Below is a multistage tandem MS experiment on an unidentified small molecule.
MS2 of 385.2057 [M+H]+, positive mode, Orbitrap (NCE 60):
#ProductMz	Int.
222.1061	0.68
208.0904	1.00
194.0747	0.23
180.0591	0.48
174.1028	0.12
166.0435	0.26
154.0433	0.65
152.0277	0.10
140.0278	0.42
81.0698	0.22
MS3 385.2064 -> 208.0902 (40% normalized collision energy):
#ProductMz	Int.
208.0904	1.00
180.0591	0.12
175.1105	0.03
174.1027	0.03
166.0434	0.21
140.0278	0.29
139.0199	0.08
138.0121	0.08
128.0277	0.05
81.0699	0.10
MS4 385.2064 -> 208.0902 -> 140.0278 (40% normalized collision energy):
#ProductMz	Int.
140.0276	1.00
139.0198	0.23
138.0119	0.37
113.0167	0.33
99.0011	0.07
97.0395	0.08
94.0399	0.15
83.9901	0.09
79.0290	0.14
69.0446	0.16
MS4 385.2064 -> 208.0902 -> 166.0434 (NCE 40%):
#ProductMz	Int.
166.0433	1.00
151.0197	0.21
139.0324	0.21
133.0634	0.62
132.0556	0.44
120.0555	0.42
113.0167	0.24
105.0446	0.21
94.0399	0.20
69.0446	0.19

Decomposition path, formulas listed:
C21H29N4OS+ -(C11H15NO)-> C10H14N3S+ -(C5H8)-> C5H6N3S+
C21H29N4OS+ -(C11H15NO)-> C10H14N3S+ -(C3H6)-> C7H8N3S+
Q: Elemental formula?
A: C21H28N4OS
Q: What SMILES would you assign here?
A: C1CC(C)CN(c2nccnc2SCC(=O)Nc2c(C)cccc2CC)C1
Q: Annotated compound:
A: N-(2-ethyl-6-methylphenyl)-2-((3-(3-methylpiperidin-1-yl)pyrazin-2-yl)thio)acetamide
